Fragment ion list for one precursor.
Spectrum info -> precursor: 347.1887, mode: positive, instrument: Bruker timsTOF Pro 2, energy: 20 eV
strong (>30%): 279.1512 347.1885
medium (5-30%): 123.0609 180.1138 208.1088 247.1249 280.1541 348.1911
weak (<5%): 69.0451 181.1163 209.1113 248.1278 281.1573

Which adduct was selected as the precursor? [M+H]+. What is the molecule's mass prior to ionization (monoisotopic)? 346.1805. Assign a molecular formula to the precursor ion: C18H24FN4O2+. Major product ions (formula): 279.1512 C15H20FN2O2+, 247.1249 C14H16FN2O+, 208.1088 C10H14N3O2+. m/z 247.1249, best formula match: C14H16FN2O+. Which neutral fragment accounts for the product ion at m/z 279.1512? C3H4N2. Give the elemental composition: C18H23FN4O2. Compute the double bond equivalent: 9. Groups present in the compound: amide, methoxy, tertiary amine, benzene ring, pyrrolidine, imidazole, aryl fluoride. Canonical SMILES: COC1CC(c2ncc[nH]2)N(CC(=O)NCc2ccc(C)c(F)c2)C1.
